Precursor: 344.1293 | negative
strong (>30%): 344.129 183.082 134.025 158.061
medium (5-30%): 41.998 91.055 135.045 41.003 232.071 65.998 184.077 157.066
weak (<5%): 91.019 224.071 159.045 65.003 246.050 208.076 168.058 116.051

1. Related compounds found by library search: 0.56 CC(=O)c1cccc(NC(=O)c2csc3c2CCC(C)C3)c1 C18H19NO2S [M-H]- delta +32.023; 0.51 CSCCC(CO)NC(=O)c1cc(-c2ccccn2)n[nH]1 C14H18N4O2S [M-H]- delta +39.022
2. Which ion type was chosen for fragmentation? [M-H]-
3. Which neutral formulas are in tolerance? C22H19NO3 (+0.2 ppm), C14H20F5NO3 (+0.7 ppm), C10H19F4N7S (+2.0 ppm), C13H28ClNO5S (-3.2 ppm), C11H22ClF2N5O3 (-3.9 ppm); 31 CHNOPSFCl formulas within 5 ppm
4. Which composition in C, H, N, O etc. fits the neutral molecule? C22H19NO3
5. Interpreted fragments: 183.082 C13H11O-; 135.045 C8H7O2-; 134.025 C7H4NO2-; 91.055 C7H7-; 41.998 CNO-
6. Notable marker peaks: 41.998 = cyanate
7. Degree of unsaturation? 14
8. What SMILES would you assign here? Cc1cccc(C(=O)Nc2cccc(OC(=O)c3cccc(C)c3)c2)c1
9. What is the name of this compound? 3-[(3-methylbenzoyl)amino]phenyl 3-methylbenzoate
10. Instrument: Orbitrap ID-X, MSn scans merged into one pseudo-MS2
11. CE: merged NCE 20/40/60
